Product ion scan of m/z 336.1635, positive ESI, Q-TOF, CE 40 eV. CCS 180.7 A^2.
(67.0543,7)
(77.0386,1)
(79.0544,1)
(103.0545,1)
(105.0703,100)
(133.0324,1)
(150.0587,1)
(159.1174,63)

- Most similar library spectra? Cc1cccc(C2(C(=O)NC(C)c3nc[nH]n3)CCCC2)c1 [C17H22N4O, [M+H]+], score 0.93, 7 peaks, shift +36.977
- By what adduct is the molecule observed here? [M+H]+
- Which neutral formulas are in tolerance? C18H25NO3S (+2.1 ppm), C13H26ClN5OS (+4.7 ppm), C11H25F3N3O3P (-7.0 ppm), C14H27ClN3O2P (+9.8 ppm); 37 CHNOPSFCl formulas within 10 ppm
- Which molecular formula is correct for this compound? C18H25NO3S
- Can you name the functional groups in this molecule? amide, sulfone, benzene ring
- Enter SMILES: Cc1cccc(C2(C(=O)NCC3CCS(=O)(=O)C3)CCCC2)c1
